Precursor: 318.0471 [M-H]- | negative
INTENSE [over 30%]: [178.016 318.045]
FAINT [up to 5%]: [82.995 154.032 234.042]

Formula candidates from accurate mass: C15H14ClN3OS (-0.7 ppm), C11H15FN3O3PS (-3.8 ppm), C18H7F2N3O (-4.2 ppm), C12H15ClFN3O2S (-4.3 ppm); 33 CHNOPSFCl formulas within 5 ppm
Provide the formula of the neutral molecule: C15H14ClN3OS
Which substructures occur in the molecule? alcohol, benzene ring, thiophene, pyrimidine, aryl chloride
Structure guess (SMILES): OC(CCNc1ncnc2ccc(Cl)cc12)c1ccsc1
Instrument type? Orbitrap ID-X
CE: 20% (normalized)
